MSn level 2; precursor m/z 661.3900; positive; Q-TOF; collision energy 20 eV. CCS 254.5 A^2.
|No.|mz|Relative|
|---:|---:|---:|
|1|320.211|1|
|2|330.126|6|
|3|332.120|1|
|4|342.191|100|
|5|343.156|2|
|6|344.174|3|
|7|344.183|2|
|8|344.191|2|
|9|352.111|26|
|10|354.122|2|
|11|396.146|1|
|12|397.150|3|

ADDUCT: [2M+Na]+
FORMULA: C16H25N5O2
